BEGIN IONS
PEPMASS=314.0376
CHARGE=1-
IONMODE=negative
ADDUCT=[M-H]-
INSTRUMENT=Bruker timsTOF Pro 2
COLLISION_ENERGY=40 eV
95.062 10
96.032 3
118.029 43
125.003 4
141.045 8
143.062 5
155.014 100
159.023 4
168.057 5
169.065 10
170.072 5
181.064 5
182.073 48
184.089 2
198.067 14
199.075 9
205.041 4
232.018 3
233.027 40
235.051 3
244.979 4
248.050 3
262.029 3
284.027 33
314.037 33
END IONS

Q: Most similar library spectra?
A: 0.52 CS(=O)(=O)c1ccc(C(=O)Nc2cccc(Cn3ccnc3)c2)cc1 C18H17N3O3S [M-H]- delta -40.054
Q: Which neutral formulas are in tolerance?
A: C10H8ClF2N7O (+0.6 ppm), C12H14ClN3O3S (+1.4 ppm), C8H14ClN3O8 (-6.6 ppm), C9H18ClN3O3S2 (-9.3 ppm); 68 CHNOPSFCl formulas within 10 ppm
Q: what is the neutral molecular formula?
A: C12H14ClN3O3S
Q: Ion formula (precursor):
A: C12H13ClN3O3S-
Q: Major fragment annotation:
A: 284.027 C11H11ClN3O2S-; 248.050 C11H10N3O2S-; 159.023 C5H7N2O2S-; 118.029 C7H4NO-; 95.062 C5H7N2-
Q: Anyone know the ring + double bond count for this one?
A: 7
Q: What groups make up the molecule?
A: alcohol; aniline nitrogen; sulfonamide; benzene ring; imidazole; aryl chloride
Q: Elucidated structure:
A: n1(C)cc(S(=O)(=O)Nc2cccc(CO)c2Cl)nc1C
